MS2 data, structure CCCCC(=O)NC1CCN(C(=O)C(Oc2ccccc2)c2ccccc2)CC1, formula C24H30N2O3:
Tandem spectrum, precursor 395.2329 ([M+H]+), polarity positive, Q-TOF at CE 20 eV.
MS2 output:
DOMINANT (>30%): 301.192 [C18H25N2O2+] 273.197 [C17H25N2O+]
INTERMEDIATE (5-30%): 200.108 [C13H14NO+]
MINOR (<5%): 82.066 [C5H8N+]
CCS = 196.9
